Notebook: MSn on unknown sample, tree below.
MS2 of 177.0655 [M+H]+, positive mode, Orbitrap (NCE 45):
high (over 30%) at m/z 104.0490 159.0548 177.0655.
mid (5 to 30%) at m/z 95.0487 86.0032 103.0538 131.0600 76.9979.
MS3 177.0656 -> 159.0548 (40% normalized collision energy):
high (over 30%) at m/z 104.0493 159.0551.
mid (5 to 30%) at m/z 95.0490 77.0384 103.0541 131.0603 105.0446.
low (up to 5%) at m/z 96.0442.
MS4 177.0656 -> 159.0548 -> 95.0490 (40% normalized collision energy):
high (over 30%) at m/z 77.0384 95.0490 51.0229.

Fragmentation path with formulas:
C9H9N2O2+ -(H2O)-> C9H7N2O+
Formula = C9H8N2O2
Smiles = Cc1ccc2[nH]nc(C(=O)O)c2c1
